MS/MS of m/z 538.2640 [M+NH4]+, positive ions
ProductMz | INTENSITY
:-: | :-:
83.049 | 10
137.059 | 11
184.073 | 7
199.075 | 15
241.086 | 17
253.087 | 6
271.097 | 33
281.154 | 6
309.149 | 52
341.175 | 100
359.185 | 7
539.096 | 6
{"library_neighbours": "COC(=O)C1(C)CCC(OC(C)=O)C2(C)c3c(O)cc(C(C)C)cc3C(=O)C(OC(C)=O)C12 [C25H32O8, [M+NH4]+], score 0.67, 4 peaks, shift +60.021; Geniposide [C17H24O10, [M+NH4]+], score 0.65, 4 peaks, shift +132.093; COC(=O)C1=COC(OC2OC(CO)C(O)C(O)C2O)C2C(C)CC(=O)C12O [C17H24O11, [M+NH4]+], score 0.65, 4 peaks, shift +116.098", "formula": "C27H36O10", "np_class": "Shikimates and Phenylpropanoids / Diarylheptanoids / Biaryl type diarylheptanoids", "smiles": "COc1c2cc(c(OC3OC(CO)C(O)C(O)C3O)c1OC)CCCCC(O)CCc1ccc(O)c-2c1", "name": "Myricanol-15-glucoside", "main_genus": "Morella", "instrument": "Orbitrap ID-X", "collision_energy": "NCE 30%"}
